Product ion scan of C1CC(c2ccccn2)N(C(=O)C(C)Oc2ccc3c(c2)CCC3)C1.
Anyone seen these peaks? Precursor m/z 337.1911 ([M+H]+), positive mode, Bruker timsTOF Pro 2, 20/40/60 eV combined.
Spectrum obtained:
m/z:
106.0655, 107.0732, 115.0546, 117.0642, 130.0657, 132.0809, 147.0922, 149.1078, 161.0966, 175.1233, 203.1184, 337.1916
Abund:
45, 51, 17, 27, 15, 25, 27, 34, 26, 17, 42, 100
ion:
C7H8N+, C7H9N+, C9H7+, -, C9H8N+, C9H10N+, C9H11N2+, C9H13N2+, C11H13O+, C11H15N2+, C12H15N2O+, C21H25N2O2+
Ion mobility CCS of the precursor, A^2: 178.6
